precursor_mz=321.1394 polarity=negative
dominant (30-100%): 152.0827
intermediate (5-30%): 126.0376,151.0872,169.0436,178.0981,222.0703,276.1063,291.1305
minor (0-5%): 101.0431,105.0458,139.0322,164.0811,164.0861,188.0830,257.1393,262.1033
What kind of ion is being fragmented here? [M-H]-. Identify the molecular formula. C15H22N4O2S. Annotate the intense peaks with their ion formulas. 291.1305 C14H19N4OS-; 152.0827 C7H10N3O-; 126.0376 C6H8NS-. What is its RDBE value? 7. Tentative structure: COCc1nc(C)cc(NC(CO)c2csc(C(C)C)n2)n1. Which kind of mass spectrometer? Bruker timsTOF Pro 2. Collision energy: 40 eV. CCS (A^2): 182.5.
